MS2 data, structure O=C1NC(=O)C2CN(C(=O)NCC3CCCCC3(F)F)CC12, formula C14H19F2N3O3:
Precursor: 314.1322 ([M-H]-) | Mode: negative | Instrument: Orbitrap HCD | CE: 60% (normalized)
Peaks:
strong (>30%): 97.0165 [C4H3NO2-] 139.0508 [C6H7N2O2-]
medium (5-30%): 41.9981 [CNO-] 96.0087 [C4H2NO2-] 110.0244 [C5H4NO2-]
weak (<5%): 96.0450 [C5H6NO-] 122.0243 [C6H4NO2-] 138.0015
